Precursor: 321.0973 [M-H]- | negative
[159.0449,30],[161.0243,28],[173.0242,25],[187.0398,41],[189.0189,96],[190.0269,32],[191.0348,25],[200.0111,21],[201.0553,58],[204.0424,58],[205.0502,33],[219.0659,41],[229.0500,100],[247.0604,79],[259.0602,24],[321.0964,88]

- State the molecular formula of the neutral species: C16H18O7
- What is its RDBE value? 8
- Molecule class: Naphthopyrans / Naphthopyranones
- Natural-product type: Polyketides / Naphthalenes / Naphthoquinones
- Structure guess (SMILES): CC1OC(CCO)CC2(O)C(=O)c3cccc(O)c3C(=O)C12O
- Name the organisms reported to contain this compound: Streptomyces hebeiensis
- Instrument: Orbitrap ID-X
- Collision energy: NCE 20/30/60 merged
